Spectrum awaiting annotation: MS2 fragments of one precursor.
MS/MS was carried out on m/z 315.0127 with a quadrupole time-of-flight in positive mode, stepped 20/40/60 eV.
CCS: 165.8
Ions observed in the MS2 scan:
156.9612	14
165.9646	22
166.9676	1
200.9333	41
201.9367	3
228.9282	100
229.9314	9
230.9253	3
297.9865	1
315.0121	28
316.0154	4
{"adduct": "[M+H]+", "formula": "C13H12Cl2N2OS", "smiles": "NC1CCN(C(=O)c2sc3cc(Cl)ccc3c2Cl)C1", "name": "1-(3,6-dichloro-1-benzothiophene-2-carbonyl)pyrrolidin-3-amine"}
